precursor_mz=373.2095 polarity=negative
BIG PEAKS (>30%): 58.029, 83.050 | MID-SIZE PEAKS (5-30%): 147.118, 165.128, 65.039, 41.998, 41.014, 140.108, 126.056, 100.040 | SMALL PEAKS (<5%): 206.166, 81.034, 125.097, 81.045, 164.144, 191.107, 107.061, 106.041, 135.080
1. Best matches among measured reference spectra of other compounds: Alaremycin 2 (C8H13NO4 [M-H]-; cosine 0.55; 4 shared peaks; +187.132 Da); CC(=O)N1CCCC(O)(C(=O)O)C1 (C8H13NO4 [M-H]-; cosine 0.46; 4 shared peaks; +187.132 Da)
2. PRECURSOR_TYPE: [M+HCOO]-
3. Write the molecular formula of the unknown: C15H28N4O4
4. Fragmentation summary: 165.128 C11H17O-; 83.050 C5H7O-; 58.029 C2H4NO-; 41.998 CNO-; 41.014 CHN2-
5. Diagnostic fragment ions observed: 41.998 = cyanate
6. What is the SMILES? CCC(CC)C(NC(C)=O)C1C(N=C(N)N)CC(C(=O)O)C1O
7. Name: Peramivir
8. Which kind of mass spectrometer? Orbitrap ID-X
9. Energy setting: NCE 60
